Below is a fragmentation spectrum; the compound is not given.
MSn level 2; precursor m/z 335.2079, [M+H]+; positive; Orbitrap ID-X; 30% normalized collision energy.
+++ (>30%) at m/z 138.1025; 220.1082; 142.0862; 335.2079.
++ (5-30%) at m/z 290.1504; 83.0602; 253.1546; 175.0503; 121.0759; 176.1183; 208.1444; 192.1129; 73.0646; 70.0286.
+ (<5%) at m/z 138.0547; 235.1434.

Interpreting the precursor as [M+H]+ gives M = 335.2079 - 1.0073, i.e. 334.2006 Da.
Accurate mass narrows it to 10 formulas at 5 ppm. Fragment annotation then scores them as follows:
C17H26N4O3 +0.4 ppm, 100%
C10H26N10OS -1.7 ppm, 75%
C12H27ClN8O +3.0 ppm, 74%
The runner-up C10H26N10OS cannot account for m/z 208.1444, which C17H26N4O3 explains as C11H18N3O+.
Scoring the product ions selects C17H26N4O3 (mass error +0.4 ppm, RDBE 7).
Breaking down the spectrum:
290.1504 C15H20N3O3+, loss of dimethylamine or ethylamine (C2H7N)
220.1082 C11H14N3O2+, loss of C6H13NO
142.0862 C7H12NO2+, loss of C10H15N3O
138.1025 C7H12N3+, loss of C10H15NO3
83.0602 C4H7N2+, loss of C13H20N2O3
Annotated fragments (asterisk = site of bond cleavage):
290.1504 *C(=O)CC(C(=O)N1CCOC(C)(C)C1)C(*)c1nccn1C
220.1082 *C(=O)C1CC(=O)N(CC)C1c1nccn1C
142.0862 *C(=O)N1CCOC(C)(C)C1
138.1025 *C(c1nccn1C)N(*)CC
Spectrum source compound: CCN1C(=O)CC(C(=O)N2CCOC(C)(C)C2)C1c1nccn1C, C17H26N4O3.
